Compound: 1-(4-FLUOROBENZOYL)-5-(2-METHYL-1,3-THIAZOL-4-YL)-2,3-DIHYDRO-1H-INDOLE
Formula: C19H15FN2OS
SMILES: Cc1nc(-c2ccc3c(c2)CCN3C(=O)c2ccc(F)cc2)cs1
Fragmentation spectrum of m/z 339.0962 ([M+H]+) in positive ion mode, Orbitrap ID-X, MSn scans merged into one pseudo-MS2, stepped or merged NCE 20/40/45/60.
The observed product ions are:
abundant (above 30% of base peak) at m/z 339.0958 / 123.0350 / 123.0240 / 113.0396 / 75.0228.
less abundant (5-30%) at m/z 216.0717 / 215.0639 / 95.0291 / 74.0150.
low abundance (below 5%) at m/z 174.0372 / 130.0650 / 65.0385.
